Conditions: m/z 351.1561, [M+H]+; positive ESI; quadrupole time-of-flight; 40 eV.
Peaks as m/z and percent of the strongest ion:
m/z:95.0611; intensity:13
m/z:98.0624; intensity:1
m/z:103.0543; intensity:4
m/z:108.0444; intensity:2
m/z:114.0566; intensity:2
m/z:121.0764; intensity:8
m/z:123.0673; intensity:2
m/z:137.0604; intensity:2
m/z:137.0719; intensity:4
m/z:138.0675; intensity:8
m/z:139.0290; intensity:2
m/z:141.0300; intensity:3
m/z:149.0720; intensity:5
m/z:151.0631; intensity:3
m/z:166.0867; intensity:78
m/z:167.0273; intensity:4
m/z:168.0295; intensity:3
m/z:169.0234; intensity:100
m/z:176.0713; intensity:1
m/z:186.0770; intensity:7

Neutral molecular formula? C17H22N2O6
Annotation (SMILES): COc1cc(OC)cc(N2CC(C(=O)N(C)CCC(=O)O)CC2=O)c1
